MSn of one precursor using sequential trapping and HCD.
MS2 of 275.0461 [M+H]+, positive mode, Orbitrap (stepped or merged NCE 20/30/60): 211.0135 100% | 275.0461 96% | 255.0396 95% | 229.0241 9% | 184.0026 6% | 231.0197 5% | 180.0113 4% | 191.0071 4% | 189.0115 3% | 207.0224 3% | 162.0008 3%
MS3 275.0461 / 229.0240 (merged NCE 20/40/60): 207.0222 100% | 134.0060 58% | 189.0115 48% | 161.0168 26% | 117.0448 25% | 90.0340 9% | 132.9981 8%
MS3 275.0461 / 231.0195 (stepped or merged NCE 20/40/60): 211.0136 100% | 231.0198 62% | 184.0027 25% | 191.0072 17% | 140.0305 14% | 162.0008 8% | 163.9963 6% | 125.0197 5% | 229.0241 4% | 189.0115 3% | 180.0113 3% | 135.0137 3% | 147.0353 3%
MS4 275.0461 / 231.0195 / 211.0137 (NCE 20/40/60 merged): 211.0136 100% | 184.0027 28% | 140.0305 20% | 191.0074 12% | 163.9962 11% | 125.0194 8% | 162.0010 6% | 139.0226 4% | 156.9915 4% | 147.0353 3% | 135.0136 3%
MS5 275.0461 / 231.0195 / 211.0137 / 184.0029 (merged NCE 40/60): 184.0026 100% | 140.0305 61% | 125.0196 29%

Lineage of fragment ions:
C11H10F3N2OS+, minus C2H3F gives C9H7F2N2OS+
C11H10F3N2OS+, minus C2H4O gives C9H6F3N2S+, minus FH gives C9H5F2N2S+, minus CHN gives C8H4F2NS+
What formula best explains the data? C11H9F3N2OS
Library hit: 1-(4-(trifluoromethyl)benzo[d]thiazol-2-yl)azetidin-3-ol
Annotation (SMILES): C1C(O)CN1c1nc2c(C(F)(F)F)cccc2s1
